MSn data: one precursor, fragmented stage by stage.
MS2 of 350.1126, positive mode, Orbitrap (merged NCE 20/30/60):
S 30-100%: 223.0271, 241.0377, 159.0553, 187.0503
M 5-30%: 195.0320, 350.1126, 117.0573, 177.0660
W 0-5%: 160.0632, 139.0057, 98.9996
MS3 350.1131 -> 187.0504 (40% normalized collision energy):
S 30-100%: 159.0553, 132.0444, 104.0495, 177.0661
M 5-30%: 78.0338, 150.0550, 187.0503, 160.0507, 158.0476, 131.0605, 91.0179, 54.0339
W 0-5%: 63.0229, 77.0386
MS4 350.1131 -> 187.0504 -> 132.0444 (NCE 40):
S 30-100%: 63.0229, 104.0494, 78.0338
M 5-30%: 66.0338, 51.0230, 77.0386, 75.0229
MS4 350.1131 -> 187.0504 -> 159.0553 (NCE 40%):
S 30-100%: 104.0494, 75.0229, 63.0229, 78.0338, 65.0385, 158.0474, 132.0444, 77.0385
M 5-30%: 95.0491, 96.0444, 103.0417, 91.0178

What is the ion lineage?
C14H17ClN7O2+ -(C4H10ClN5)-> C10H7N2O2+ -(C2HNO)-> C8H6NO+
C14H17ClN7O2+ -(C4H10ClN5)-> C10H7N2O2+ -(CO)-> C9H7N2O+
1. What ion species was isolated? [M+H]+
2. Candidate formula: C14H16ClN7O2
3. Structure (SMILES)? CN(C)c1n[nH]c(NC(=O)c2ccc(Cl)c(N3CCNC3=O)c2)n1
